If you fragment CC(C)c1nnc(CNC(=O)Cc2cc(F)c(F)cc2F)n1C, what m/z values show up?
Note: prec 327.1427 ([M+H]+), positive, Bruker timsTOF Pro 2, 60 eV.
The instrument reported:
mz_array: [84.0554, 84.0808, 94.0650, 95.0724, 110.0716, 111.0792, 122.0715, 124.0873, 126.1029, 138.1030, 139.0988, 145.0267]
intensity_array: [149, 264, 165, 107, 629, 646, 111, 299, 833, 316, 305, 999]
